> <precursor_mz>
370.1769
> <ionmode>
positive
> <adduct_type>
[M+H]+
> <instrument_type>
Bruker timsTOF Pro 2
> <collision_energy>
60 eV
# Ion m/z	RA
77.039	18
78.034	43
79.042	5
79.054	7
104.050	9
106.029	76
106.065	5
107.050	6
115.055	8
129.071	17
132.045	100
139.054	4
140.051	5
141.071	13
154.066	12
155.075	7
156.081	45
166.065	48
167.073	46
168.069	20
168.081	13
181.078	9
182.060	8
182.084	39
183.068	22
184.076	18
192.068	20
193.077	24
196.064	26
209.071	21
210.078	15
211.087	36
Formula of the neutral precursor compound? C20H23N3O4
Canonical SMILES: O=C(Nc1cccc(CN2CCC(CO)CC2)c1)c1ccc(C(=O)O)nc1
What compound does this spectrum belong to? 5-[(3-{[4-(hydroxymethyl)piperidin-1-yl]methyl}phenyl)carbamoyl]pyridine-2-carboxylic acid
